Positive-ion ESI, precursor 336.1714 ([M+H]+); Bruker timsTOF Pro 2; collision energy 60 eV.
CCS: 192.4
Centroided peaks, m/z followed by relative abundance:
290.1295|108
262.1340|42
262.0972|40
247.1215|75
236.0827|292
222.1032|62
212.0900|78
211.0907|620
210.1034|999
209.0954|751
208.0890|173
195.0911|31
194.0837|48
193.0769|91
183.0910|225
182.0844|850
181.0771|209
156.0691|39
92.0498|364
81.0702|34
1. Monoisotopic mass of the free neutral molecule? 335.1634
2. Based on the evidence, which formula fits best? C20H21N3O2
3. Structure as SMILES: CC1(C(=O)Nc2ccc(-c3nc4ccccc4[nH]3)cc2)CCOCC1
